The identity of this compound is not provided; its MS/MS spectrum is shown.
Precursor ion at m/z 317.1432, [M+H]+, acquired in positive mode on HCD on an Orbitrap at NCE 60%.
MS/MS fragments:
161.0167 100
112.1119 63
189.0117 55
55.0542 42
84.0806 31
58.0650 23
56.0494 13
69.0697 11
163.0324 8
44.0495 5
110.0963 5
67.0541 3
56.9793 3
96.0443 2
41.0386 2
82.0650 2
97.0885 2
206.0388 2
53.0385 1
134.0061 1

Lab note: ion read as [M+H]+, so M = 317.1432 - 1.0073 = 316.1359 Da.
Taking C16H20N4OS from the 22 candidates at 5 ppm (+0.4 ppm error, RDBE 9).
Peak-by-peak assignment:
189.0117 C9H5N2OS+, loss of C7H16N2
163.0324 C8H7N2S+, loss of C8H14N2O
161.0167 C8H5N2S+, loss of C8H16N2O
112.1119 C7H14N+, loss of C9H7N3OS
84.0806 C5H10N+, loss of C11H11N3OS; tetrahydropyridinium (piperidine type)
69.0697 C5H9+, loss of C11H12N4OS
58.0650 C3H8N+, loss of C13H13N3OS
56.0494 C3H6N+, loss of C13H15N3OS
55.0542 C4H7+, loss of C12H14N4OS
Substructure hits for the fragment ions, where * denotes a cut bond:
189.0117 *C(=O)c1cnc(-c2ccccn2)s1
163.0324 *c1cnc(-c2ccccn2)s1
161.0167 *c1cnc(-c2ccccn2)s1
112.1119 *C1CCN(CC)CC1
The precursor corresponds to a C16H20N4OS species with structure O=C(NC1CCN(CC)CC1)c1cnc(-c2ccccn2)s1.
